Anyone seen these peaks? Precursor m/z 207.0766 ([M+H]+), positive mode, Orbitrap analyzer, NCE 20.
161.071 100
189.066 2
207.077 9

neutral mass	206.0691
formula	C10H10N2O3
neutral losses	CH2O2 (formic acid (or H2O + CO)) to 161.071
smiles	Cn1c(=O)n(CC(=O)O)c2ccccc21
